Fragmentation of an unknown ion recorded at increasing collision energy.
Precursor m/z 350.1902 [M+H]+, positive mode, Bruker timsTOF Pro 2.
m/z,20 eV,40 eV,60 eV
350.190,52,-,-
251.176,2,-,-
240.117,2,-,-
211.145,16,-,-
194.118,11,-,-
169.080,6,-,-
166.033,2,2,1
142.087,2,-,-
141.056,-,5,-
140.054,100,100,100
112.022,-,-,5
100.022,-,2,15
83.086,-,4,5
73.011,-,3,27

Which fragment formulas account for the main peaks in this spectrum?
211.145 C11H19N2O2+; 194.118 C11H16NO2+; 140.054 C7H10NS+; 100.022 C4H6NS+
Predicted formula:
C18H27N3O2S
Connectivity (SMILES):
Cc1cnc(C(C)(C)NC(=O)C2CN(C(=O)C3CCCCC3)C2)s1
